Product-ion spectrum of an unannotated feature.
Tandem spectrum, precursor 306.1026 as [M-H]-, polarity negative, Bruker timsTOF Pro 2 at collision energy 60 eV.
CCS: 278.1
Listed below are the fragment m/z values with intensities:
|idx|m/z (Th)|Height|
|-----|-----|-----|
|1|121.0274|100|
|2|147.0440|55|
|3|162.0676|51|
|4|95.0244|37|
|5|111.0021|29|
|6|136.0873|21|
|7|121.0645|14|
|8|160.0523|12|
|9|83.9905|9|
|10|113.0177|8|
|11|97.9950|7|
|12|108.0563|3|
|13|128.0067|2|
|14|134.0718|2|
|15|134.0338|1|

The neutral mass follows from [M-H]- as 306.1026 + 1.0073 = 307.1099 Da.
Only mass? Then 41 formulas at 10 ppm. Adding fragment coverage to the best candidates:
C13H17N5O2S -1.4 ppm, 100%
C8H18ClN9S +1.4 ppm, 100%
C10H15F2N5O4 +2.2 ppm, 100%
Fragments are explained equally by C13H17N5O2S and C8H18ClN9S; identified formula C13H17N5O2S (-1.4 ppm, RDBE 8).
So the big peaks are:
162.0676 C8H8N3O-, loss of C5H8N2OS
160.0523 C8H6N3O-, loss of C5H10N2OS
136.0873 C7H10N3-, loss of C6H6N2O2S
113.0177 C4H5N2S-, loss of C9H11N3O2
111.0021 C4H3N2S-, loss of C9H13N3O2
95.0244 C4H3N2O-, loss of C9H13N3OS
83.9905 C3H2NS-, loss of C10H14N4O2
Each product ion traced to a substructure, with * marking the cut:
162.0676 *C(=O)Nc1cc(C2CC2C)n[nH]1
136.0873 *Nc1cc(C2CC2C)n[nH]1
113.0177 *Cc1csc(N*)n1
111.0021 *Cc1csc(N*)n1
Solution: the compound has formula C13H17N5O2S and SMILES COCc1csc(NC(=O)Nc2cc(C3CC3C)n[nH]2)n1.
